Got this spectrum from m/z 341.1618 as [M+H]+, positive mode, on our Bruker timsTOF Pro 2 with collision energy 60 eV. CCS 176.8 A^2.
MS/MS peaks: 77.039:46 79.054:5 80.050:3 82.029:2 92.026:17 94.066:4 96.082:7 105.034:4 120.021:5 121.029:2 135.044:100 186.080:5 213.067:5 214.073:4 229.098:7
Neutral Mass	340.1535
Fragments	229.098 C13H13N2O2+; 96.082 C6H10N+; 77.039 C6H5+
Formula	C18H20N4O3
Smiles	COc1ccccc1-c1nc(C2CCN(Cc3ccon3)CC2)no1
Name	4-[5-(2-methoxyphenyl)-1,2,4-oxadiazol-3-yl]-1-[(1,2-oxazol-3-yl)methyl]piperidine
